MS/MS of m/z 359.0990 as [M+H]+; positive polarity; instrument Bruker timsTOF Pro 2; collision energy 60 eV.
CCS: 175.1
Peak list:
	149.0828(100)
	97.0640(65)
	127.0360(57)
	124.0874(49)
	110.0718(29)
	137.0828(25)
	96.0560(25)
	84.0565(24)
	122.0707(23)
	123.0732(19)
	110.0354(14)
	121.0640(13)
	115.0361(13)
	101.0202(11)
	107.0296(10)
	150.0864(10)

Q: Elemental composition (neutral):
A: C14H16F2N4O3S
Q: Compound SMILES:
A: c1(S(=O)(=O)NC2CCOC2c2nc(C)n[nH]2)cc(F)c(C)cc1F
